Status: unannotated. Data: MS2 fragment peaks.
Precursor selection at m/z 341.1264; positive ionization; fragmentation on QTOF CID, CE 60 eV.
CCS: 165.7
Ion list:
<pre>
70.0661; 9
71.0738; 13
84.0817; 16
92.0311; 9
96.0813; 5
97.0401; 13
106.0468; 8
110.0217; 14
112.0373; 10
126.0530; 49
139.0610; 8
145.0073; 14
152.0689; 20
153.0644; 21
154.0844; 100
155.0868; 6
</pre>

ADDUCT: [M+H]+
FORMULA: C12H19F3N4O2S
RDBE: 4
GROUPS: tertiary amine, sulfonamide, pyrazole, trifluoromethyl
SMILES: N1(CC(F)(F)F)CCN(S(=O)(=O)c2ccnn2C)CC(C)C1
NAME: 6-methyl-1-[(1-methyl-1H-pyrazol-5-yl)sulfonyl]-4-(2,2,2-trifluoroethyl)-1,4-diazepane
